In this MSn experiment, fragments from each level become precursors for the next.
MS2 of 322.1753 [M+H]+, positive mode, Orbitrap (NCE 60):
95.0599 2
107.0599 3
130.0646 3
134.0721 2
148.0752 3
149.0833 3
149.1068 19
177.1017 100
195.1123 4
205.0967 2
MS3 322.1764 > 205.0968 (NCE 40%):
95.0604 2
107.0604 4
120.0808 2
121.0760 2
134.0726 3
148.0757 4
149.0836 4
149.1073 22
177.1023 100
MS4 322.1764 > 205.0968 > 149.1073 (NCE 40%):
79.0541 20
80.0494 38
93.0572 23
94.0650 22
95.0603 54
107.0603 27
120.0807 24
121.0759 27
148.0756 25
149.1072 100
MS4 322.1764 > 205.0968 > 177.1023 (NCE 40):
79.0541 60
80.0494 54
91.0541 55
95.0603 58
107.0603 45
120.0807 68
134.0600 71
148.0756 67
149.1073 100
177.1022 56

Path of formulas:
C16H24N3O4+ -(C5H11NO2)-> C11H13N2O2+ -(C2O2)-> C9H13N2+
C16H24N3O4+ -(C5H11NO2)-> C11H13N2O2+ -(CO)-> C10H13N2O+
Question: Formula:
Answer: C16H23N3O4
Question: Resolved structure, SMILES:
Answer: CC(C)C(NC(=O)Cn1nc2c(cc1=O)CCCCC2)C(=O)O
Question: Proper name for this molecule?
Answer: 3-Methyl-2-(2-(3-oxo-2H,3H,5H,6H,7H,8H,9H-cyclohepta(C)pyridazin-2-YL)acetamido)butanoic acid
